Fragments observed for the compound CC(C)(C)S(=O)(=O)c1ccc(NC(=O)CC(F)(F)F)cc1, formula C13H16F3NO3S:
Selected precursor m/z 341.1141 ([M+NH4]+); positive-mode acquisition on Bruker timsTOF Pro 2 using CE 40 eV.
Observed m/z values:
strong (>30%): 250.0151 [C9H7F3NO2S+] 140.0171
medium (5-30%): 141.0008 [C6H5O2S+] 120.0447 [C7H6NO+] 268.0255 [C9H9F3NO3S+] 204.0640 [C9H9F3NO+] 93.0579
weak (<5%): 92.0499 [C6H6N+] 111.0055 [C3H2F3O+] 203.0561 108.0459
CCS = 252.4
